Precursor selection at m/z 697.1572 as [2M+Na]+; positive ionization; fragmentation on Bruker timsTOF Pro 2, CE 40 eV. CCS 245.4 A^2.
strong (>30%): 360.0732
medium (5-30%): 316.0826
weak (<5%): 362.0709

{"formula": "C15H16ClN3O4"}
